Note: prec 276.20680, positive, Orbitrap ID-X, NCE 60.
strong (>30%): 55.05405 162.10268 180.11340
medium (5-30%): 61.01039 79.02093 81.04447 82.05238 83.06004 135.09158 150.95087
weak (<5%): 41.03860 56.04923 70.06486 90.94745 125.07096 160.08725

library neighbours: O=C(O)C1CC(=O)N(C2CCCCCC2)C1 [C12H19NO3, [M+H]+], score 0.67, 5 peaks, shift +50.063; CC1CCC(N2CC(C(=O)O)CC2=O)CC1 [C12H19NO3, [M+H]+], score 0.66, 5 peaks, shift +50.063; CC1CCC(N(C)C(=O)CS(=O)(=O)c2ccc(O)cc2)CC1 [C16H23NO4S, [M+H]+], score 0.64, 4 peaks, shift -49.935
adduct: [M+H-H2O]+
formula: C16H27N3O2
smiles: CC1CCC(n2cnc(CC(CCCN)C(=O)O)c2)CC1
name: (S)-5-Amino-2-((1-(trans-4-methylcyClohexyl)-1H-imidazol-4-yl)methyl)pentanoic acid
